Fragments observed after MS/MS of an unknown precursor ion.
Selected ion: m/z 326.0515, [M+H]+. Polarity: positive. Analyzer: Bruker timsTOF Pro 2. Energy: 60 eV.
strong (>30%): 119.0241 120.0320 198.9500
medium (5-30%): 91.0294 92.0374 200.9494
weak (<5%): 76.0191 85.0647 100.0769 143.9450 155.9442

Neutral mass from [M+H]+: 326.0515 - 1.0073 = 325.0442 Da.
The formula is C13H16BrN3O2 (+5.0 ppm, RDBE 7).
Breaking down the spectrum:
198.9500 C6H4BrN2O+, loss of C7H13NO
120.0320 C6H4N2O+, loss of C7H13BrNO
119.0241 C6H3N2O+, loss of C7H14BrNO
92.0374 C5H4N2+, loss of C8H13BrNO2
91.0294 C5H3N2+, loss of C8H14BrNO2
Our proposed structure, O=C(Nc1cncc(Br)c1)N1CCOCC2(CC2)C1, matches the formula C13H16BrN3O2.
